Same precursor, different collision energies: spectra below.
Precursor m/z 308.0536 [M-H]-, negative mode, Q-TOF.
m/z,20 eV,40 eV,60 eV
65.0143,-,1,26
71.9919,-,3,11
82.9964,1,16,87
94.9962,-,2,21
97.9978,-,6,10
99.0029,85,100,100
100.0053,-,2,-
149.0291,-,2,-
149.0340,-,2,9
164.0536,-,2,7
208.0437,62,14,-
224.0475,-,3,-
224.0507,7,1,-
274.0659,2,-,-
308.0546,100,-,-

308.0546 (C13H14N3O2S2-) dominates at low energy and 99.0029 (C3H3N2S-) at high energy.
{"fragments": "208.0437 C10H10NO2S-, 99.0029 C3H3N2S-, 94.9962 C5H3S-, 82.9964 C4H3S-", "formula": "C13H15N3O2S2", "smiles": "CC(C)C(NC(=O)c1cccs1)C(=O)Nc1nccs1", "name": "3-methyl-N-(1,3-thiazol-2-yl)-2-[(thiophen-2-yl)formamido]butanamide"}
